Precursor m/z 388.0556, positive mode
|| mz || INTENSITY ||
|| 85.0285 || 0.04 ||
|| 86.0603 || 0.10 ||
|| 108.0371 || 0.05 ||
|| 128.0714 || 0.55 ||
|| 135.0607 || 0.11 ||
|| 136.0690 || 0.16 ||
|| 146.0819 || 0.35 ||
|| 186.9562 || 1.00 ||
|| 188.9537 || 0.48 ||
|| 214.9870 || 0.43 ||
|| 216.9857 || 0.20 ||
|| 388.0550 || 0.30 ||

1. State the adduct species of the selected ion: [M+H]+
2. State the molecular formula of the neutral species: C16H19BrFNO4
3. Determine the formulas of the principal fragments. 214.9870 C9H9BrF+, 186.9562 C7H5BrF+, 146.0819 C6H12NO3+, 136.0690 C9H9F+, 135.0607 C9H8F+, 128.0714 C6H10NO2+, 108.0371 C7H5F+, 86.0603 C4H8NO+
4. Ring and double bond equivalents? 7
5. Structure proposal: CC(Cc1ccc(F)c(Br)c1)C(=O)N1CCOC(CC(=O)O)C1
6. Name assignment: 2-{4-[3-(3-bromo-4-fluorophenyl)-2-methylpropanoyl]morpholin-2-yl}acetic acid
7. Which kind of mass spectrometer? Bruker timsTOF Pro 2
8. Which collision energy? 20/40/60 eV combined
9. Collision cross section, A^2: 168.4
